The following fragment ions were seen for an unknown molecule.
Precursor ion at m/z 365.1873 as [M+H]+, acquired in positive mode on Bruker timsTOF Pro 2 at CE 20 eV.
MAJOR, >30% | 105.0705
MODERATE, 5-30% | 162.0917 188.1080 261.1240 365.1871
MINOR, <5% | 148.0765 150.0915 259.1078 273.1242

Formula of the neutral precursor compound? C22H24N2O3. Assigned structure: Cc1ccc(CN2C(=O)CCC2C(=O)N2CCc3cc(O)ccc3C2)cc1.
